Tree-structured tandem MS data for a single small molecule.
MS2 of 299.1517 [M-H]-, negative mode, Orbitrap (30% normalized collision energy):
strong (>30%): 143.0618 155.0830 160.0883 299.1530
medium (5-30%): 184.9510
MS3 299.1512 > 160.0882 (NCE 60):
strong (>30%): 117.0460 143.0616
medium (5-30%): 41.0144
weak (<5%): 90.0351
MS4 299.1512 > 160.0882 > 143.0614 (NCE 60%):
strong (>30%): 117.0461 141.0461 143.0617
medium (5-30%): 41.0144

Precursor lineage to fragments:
C16H19N4O2- -(C7H9NO2)-> C9H10N3- -(H3N)-> C9H7N2-
Q: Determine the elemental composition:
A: C16H20N4O2
Q: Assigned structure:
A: CC(NC(=O)C1CCN(C)C(=O)C1)c1nc2ccccc2[nH]1
Q: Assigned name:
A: N-[(1S)-1-(1H-1,3-benzodiazol-2-yl)ethyl]-1-methyl-2-oxopiperidine-4-carboxamide
